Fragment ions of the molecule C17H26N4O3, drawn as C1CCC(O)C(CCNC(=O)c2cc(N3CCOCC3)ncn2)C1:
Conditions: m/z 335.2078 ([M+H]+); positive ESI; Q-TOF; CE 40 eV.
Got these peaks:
81.0710 3
109.1022 12
137.0717 100
191.0938 7
192.0775 3
209.1044 36
221.1043 68
299.1870 5
317.1976 11
Collision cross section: 183.7
